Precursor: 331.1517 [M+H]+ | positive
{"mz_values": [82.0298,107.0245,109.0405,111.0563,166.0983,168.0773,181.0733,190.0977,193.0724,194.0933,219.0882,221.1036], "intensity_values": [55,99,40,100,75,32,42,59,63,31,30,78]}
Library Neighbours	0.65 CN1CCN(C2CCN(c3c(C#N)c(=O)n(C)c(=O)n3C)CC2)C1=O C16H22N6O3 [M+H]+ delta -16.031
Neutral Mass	330.1440
Formula	C15H18N6O3
Fragments	221.1036 C10H13N4O2+; 111.0563 C5H7N2O+; 107.0245 C5H3N2O+
Smiles	Cc1noc(C2CCCN(c3c(C#N)c(=O)n(C)c(=O)n3C)C2)n1
Instrument	Bruker timsTOF Pro 2
Collision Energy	40 eV
Ccs	169.6
